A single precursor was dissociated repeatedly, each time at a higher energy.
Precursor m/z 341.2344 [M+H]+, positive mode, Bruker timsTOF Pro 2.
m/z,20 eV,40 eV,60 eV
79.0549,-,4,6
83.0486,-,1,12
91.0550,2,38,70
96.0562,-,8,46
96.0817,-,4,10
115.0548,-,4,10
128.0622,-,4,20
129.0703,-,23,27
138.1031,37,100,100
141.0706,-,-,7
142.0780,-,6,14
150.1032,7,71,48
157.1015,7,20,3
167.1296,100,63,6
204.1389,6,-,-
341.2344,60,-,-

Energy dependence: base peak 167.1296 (C8H15N4+) at low CE -> 138.1031 (C7H12N3+) at high CE.
fragments	167.1296 C8H15N4+, 157.1015 C12H13+, 150.1032 C8H12N3+, 142.0780 C11H10+, 138.1031 C7H12N3+, 129.0703 C10H9+, 128.0622 C10H8+, 115.0548 C9H7+
formula	C20H28N4O
smiles	OCC1(C(NCc2nnc3n2CCCCC3)c2ccccc2)CCC1
name	(1-{phenyl[({5H,6H,7H,8H,9H-[1,2,4]triazolo[4,3-a]azepin-3-yl}methyl)amino]methyl}cyclobutyl)methanol
